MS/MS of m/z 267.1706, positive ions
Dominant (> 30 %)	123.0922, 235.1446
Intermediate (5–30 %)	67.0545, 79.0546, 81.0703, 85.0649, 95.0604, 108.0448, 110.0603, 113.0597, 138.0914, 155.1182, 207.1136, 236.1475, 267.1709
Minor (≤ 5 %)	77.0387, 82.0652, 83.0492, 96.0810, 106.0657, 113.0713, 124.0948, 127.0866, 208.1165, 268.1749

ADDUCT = [M+H]+
NEUTRAL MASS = 266.1630
FORMULA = C14H22N2O3
GROUPS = methoxy
NAME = 3-[1-(2-methoxyethyl)cyclobutyl]-5-(oxan-4-yl)-1,2,4-oxadiazole
SMILES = o1nc(C2(CCOC)CCC2)nc1C1CCOCC1
INSTRUMENT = Bruker timsTOF Pro 2
COLLISION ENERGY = stepped 20/40/60 eV
CCS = 160.4
